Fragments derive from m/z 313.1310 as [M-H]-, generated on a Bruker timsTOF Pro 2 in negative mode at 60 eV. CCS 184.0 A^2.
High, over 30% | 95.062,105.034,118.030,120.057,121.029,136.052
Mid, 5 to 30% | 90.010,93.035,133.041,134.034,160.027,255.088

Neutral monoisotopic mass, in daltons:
314.1379
Write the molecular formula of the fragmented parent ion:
C16H17N4O3-
Which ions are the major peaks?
121.029 C7H5O2-; 105.034 C7H5O-; 95.062 C5H7N2-
State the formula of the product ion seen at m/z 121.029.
C7H5O2-
Loss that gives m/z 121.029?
C9H12N4O
What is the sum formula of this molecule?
C16H18N4O3
RDB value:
10
Please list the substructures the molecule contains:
methoxy, benzene ring, pyrazole
Structural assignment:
CCc1cc(-c2nc(Cc3ccc(OC)c(OC)c3)no2)n[nH]1
